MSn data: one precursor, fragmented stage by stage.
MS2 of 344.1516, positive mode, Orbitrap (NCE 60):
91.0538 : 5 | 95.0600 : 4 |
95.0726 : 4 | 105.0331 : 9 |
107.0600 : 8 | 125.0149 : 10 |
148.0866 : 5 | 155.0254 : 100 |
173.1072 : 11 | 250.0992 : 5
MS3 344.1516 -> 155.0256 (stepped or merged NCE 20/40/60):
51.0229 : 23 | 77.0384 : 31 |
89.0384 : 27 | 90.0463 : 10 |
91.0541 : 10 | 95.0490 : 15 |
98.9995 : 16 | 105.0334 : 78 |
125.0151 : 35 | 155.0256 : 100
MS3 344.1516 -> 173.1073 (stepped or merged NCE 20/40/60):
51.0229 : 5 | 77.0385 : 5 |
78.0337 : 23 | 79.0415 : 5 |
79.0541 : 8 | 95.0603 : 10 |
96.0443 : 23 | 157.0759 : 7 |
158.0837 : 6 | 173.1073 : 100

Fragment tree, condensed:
C19H23ClN3O+ -(C11H15N3)-> C8H8ClO+
C19H23ClN3O+ -(C8H10ClNO)-> C11H13N2+
1. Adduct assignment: [M+H]+
2. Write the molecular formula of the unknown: C19H22ClN3O
3. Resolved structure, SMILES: COc1cccc(CN2CCC3CN(c4ccccn4)CC32)c1Cl
